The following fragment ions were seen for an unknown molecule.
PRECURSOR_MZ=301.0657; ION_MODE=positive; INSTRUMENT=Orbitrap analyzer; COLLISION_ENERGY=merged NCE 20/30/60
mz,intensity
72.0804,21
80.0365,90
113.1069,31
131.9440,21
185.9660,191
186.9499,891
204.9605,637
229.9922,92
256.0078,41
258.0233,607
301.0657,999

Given [M+H]+, one obtains M = 301.0657 - 1.0073 = 300.0584 Da.
Elemental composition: C11H17BrN4O, -0.5 ppm, RDBE 5.
Annotated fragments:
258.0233 C9H13BrN3O+, loss of C2H5N
256.0078 C9H11BrN3O+, loss of dimethylamine or ethylamine (C2H7N)
229.9922 C7H9BrN3O+, loss of C4H9N
186.9499 C5H4BrN2O+, loss of C6H14N2
185.9660 C5H5BrN3+, loss of C6H13NO
113.1069 C6H13N2+, loss of C5H5BrN2O
80.0365 C4H4N2+, loss of C7H14BrN2O
Fragmentation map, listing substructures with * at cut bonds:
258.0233 *CCN(CC*)C(=O)c1nn(C)cc1Br
256.0078 *CCN(CC*)C(=O)c1nn(C)cc1Br
186.9499 *C(=O)c1nn(C)cc1Br
113.1069 *N1CCN(CC)CC1
The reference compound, CCN1CCN(C(=O)c2nn(C)cc2Br)CC1, has the formula C11H17BrN4O.
